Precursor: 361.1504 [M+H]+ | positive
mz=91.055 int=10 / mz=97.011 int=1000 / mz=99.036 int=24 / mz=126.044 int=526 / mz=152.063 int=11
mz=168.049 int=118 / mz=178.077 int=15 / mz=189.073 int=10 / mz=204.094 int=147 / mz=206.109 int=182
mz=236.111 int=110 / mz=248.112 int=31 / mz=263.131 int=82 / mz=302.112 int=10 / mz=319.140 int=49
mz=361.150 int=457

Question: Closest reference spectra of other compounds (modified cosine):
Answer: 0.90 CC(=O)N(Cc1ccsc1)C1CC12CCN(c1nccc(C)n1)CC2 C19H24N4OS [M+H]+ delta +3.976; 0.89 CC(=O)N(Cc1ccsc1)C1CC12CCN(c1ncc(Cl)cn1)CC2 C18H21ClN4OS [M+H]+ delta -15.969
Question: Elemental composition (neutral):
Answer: C18H21FN4OS
Question: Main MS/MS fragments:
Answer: 206.109 C11H13FN3+, 204.094 C11H11FN3+, 168.049 C8H10NOS+
Question: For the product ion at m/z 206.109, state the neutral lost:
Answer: C7H9NOS
Question: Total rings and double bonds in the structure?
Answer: 10
Question: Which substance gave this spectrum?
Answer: N-[6-(5-fluoropyrimidin-2-yl)-6-azaspiro[2.5]octan-1-yl]-N-[(thiophen-3-yl)methyl]acetamide
Question: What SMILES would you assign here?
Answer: CC(=O)N(Cc1ccsc1)C1CC12CCN(c1ncc(F)cn1)CC2
Question: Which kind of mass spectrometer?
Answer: Bruker timsTOF Pro 2
Question: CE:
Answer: stepped 20/40/60 eV
